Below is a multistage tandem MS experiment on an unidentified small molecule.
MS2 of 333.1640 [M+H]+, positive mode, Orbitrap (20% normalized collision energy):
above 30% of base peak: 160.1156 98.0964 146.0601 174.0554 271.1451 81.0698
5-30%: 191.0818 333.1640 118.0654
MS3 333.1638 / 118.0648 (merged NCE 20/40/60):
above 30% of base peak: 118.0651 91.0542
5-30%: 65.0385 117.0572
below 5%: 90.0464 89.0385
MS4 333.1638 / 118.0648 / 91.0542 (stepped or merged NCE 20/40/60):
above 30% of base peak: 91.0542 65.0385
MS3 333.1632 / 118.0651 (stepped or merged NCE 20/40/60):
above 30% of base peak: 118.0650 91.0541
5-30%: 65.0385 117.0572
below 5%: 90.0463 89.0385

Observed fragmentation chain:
C18H25N2O2S+, minus C10H17NO2S gives C8H8N+, minus CHN gives C7H7+
Question: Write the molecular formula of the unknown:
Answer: C18H24N2O2S
Question: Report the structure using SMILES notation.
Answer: CCSC1CCCCN(C(=O)CN2C(=O)Cc3ccccc32)C1
